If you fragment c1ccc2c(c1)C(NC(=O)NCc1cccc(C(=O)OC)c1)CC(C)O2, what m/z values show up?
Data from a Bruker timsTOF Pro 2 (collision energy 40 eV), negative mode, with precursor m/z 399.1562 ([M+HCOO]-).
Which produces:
Tall (above 30% of base peak): [93.034 [C6H5O-]	162.092 [C10H12NO-]]
Medium (5-30%): [120.044 [C7H6NO-]]
Short (below 5%): [118.030 [C7H4NO-]	145.064 [C10H9O-]	207.079 [C10H11N2O3-]]
Collision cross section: 214.2
